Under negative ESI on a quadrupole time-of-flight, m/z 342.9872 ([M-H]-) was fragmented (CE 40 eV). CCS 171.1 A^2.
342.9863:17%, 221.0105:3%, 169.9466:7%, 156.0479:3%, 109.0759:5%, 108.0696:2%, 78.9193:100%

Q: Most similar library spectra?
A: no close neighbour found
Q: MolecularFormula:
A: C11H13BrN4O2S
Q: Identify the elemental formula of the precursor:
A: C11H12BrN4O2S-
Q: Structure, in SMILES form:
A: CC(C)n1cnc(S(=O)(=O)Nc2cc(Br)ccn2)c1
